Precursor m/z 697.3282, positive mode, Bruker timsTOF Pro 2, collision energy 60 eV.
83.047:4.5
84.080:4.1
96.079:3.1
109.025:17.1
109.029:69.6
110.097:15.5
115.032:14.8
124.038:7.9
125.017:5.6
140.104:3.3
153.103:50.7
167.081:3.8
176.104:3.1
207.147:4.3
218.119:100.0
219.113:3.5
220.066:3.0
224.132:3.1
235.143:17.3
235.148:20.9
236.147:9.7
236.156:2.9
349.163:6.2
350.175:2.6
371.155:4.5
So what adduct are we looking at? [2M+H]+. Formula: C17H24N4O2S. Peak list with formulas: 153.103 C8H13N2O+, 124.038 C6H6NO2+, 115.032 C4H7N2S+, 110.097 C7H12N+, 109.029 C6H5O2+. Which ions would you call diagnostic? 84.080 = tetrahydropyridinium (piperidine type). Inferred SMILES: CC(N)C1CCCN(C(=O)c2ccc(CSc3nccn3C)o2)C1.
